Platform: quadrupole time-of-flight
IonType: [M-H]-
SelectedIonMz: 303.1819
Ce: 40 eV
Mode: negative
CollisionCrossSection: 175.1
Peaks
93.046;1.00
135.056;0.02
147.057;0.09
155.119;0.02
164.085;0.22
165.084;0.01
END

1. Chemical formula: C16H24N4O2
2. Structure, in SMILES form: O=C(CCC1CCNCC1)NCCC(=O)Nc1cccnc1
3. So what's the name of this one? 3-(piperidin-4-yl)-N-{2-[(pyridin-3-yl)carbamoyl]ethyl}propanamide
